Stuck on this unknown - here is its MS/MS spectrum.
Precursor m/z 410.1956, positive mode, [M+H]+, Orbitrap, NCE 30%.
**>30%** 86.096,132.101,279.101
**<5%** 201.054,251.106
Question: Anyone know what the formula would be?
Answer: C24H27NO5
Question: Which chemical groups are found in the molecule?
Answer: carboxylic acid, phenol, secondary amine, benzene ring
Question: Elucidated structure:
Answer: Cc1c(Cc2ccccc2)c(=O)oc2c(CNC(CC(C)C)C(=O)O)c(O)ccc12
Question: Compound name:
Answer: EiM07-17296
